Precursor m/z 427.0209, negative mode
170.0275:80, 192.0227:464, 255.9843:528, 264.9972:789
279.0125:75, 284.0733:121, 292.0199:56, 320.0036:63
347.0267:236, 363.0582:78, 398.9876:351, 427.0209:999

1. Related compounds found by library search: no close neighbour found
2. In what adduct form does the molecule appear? [M-H]-
3. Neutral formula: C17H17ClN2O5S2
4. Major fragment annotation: 398.9876 C15H12ClN2O5S2-, 347.0267 C16H12ClN2O3S-, 255.9843 C10H7ClNO3S-, 192.0227 C10H7ClNO-, 170.0275 C7H8NO2S-
5. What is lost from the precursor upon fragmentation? C2H4 (ethylene) to 398.9876
6. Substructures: amide, sulfone, aniline nitrogen, sulfonamide, benzene ring, aryl chloride
7. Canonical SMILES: CS(=O)(=O)c1ccc(NS(=O)(=O)c2ccc(Cl)c(C(=O)N3CCC3)c2)cc1
8. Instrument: Bruker timsTOF Pro 2
9. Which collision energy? 40 eV
10. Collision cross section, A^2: 191.4
